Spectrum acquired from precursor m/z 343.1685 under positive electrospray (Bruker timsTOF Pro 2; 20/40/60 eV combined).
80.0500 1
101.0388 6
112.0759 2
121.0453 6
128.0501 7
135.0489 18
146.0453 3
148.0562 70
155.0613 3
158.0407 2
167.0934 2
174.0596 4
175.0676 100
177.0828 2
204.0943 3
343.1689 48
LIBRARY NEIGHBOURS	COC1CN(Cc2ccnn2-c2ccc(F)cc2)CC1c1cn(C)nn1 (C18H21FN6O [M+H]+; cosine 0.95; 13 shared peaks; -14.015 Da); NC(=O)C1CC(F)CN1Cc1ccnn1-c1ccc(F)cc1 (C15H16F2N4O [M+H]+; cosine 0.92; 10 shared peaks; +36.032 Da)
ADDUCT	[M+H]+
FORMULA	C17H19FN6O
SMILES	C(c1ccnn1-c1ccc(F)cc1)N1CC(OC)C(c2c[nH]nn2)C1
NAME	4-[(3S,4S)-1-{[1-(4-fluorophenyl)-1H-pyrazol-5-yl]methyl}-4-methoxypyrrolidin-3-yl]-1H-1,2,3-triazole
